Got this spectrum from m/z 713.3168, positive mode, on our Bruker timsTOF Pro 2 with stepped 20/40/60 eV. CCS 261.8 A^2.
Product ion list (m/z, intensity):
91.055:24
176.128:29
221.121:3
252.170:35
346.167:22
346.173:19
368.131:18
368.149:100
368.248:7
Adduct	[2M+Na]+
Neutral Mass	345.1623
Formula	C17H23N5OS
Smiles	CC(C)c1nnc(NC(=O)C2CCCCN2Cc2ccncc2)s1
